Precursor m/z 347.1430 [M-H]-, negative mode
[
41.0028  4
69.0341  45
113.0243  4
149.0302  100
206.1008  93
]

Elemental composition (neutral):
C18H24N2O3S
Give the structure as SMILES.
CC(C)(C)C1CCc2c(sc(NC(=O)CCCC(=O)O)c2C#N)C1
Instrument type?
Orbitrap ID-X
Energy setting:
NCE 60
